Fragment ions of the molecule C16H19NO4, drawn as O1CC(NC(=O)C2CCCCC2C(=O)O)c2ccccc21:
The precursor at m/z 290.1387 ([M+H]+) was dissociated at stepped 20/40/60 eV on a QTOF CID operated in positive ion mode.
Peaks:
productMz: [79.0561, 81.0710, 83.0851, 91.0552, 108.0812, 109.0651, 119.0503, 126.0922, 127.0753, 154.0869, 155.0704, 172.0970]
abundance: [0.08, 0.08, 0.04, 0.50, 0.09, 0.08, 0.41, 0.33, 0.09, 1.00, 0.23, 0.05]
Collision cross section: 240.2
